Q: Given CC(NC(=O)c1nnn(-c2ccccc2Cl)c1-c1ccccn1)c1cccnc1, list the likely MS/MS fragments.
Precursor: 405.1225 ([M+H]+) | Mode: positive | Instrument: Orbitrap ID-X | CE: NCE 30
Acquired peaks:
m/z 106.0648, height 595, ann C7H8N+
m/z 215.0370, height 379
m/z 227.0369, height 84
m/z 229.0526, height 392
m/z 255.0318, height 999
m/z 283.0383, height 263, ann C14H8ClN4O+
m/z 300.0648, height 189, ann C14H11ClN5O+
m/z 334.0739, height 168
